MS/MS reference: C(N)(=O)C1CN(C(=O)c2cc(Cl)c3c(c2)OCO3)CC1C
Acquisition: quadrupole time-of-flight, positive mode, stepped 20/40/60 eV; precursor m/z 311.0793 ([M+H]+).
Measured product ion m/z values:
99.001 19
154.990 20
182.985 100
294.055 5
311.080 16
Ion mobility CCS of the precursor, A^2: 239.7
